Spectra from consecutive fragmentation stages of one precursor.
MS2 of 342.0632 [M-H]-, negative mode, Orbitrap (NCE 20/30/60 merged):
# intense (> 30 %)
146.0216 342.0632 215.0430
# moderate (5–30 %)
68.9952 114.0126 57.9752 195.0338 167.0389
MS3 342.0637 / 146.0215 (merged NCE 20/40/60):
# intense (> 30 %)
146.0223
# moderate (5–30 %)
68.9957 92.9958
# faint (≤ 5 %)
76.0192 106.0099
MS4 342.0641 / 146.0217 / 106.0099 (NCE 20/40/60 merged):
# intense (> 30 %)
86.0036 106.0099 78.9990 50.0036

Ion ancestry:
C13H11F3N5OS-, minus C7H8N4OS gives C6H3F3N-, minus F2H2 gives C6HFN-
Question: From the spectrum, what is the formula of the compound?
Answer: C13H12F3N5OS
Question: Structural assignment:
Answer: N(C(=O)c1ccc(C(F)(F)F)nc1)C1CN(c2nnc(C)s2)C1
Question: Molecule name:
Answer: N-[1-(5-Methyl-1,3,4-thiadiazol-2-yl)azetidin-3-yl]-6-(trifluoromethyl)pyridine-3-carboxamide
